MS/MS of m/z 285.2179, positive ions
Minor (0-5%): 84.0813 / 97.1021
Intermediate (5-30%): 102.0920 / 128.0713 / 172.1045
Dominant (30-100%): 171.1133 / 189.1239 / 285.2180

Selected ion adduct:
[M+H]+
Formula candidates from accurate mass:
C15H28N2O3 (+2.2 ppm), C13H25FN6 (-6.5 ppm), C15H28F4 (-7.4 ppm), C8H25FN8O2 (+7.6 ppm)
Neutral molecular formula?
C15H28N2O3
Determine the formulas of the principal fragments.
189.1239 C8H17N2O3+; 171.1133 C8H15N2O2+; 128.0713 C6H10NO2+; 102.0920 C5H12NO+
Identify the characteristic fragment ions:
84.0813 = tetrahydropyridinium (piperidine type)
Which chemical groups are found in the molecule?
alcohol; urea; piperidine
So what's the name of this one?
3-hydroxy-N-{2-[(2-methylcyclohexyl)oxy]ethyl}piperidine-1-carboxamide
Inferred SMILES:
C(COC1CCCCC1C)NC(=O)N1CCCC(O)C1
Which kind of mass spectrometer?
Bruker timsTOF Pro 2
Collision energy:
20 eV
CCS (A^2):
168.3
